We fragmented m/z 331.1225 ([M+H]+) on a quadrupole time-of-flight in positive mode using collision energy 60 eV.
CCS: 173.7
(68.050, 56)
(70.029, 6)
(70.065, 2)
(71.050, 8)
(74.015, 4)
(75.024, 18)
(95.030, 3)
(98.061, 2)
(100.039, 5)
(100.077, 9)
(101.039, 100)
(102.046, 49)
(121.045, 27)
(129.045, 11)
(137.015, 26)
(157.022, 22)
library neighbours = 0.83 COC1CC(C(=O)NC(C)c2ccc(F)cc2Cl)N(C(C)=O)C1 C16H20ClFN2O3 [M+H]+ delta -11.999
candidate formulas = C15H20ClFN2O3 (+1.7 ppm), C14H23N2O3PS (-4.5 ppm), C17H19N2O3P (+5.7 ppm); 64 CHNOPSFCl formulas within 10 ppm
formula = C15H20ClFN2O3
fragments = 102.046 C8H6+; 101.039 C8H5+; 68.050 C4H6N+
smiles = COC1CN(C(=O)NC(C)c2c(F)cccc2Cl)CC1OC
